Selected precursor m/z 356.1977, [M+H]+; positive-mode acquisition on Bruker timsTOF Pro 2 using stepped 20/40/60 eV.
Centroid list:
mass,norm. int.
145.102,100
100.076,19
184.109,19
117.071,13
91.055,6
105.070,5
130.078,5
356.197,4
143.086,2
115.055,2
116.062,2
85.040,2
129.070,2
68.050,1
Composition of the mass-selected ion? C20H26N3O3+. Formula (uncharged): C20H25N3O3. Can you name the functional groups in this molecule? amide, methoxy, benzene ring, pyrrolidine. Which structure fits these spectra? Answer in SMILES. COC1CC(c2nnc(C)o2)N(C(=O)C2(C)CCCc3ccccc32)C1.
